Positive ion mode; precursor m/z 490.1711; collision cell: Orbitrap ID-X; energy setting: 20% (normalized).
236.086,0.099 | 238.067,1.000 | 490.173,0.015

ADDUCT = [M+H]+
NEUTRAL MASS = 489.1635
FORMULA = C26H24FN5O2S
FRAGMENTS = 238.067 C15H9FNO+, 236.086 C11H14N3OS+
GROUPS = amide; tertiary amine; benzene ring; indole; piperazine; thiazole; aryl fluoride
SMILES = O=C(c1ccc2c(ccn2-c2ccc(F)cc2)c1)N1CC(N2CCN(C(=O)c3nccs3)CC2)C1
